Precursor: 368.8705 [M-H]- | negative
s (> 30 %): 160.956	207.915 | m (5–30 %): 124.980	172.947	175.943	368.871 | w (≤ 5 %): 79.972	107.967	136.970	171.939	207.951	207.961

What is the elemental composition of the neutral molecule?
C12H6Cl4O3S
Fragment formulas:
207.915 C6H2Cl2O2S-, 172.947 C6H2ClO2S-, 160.956 C6H3Cl2O-, 124.980 C6H2ClO-
Compound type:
Phenyl sulfoxides
Identify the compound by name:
Bithionoloxide
Which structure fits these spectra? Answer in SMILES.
[O-][S+](c1cc(Cl)cc(Cl)c1O)c1cc(Cl)cc(Cl)c1O
Instrument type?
Orbitrap ID-X
Energy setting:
merged NCE 20/30/60
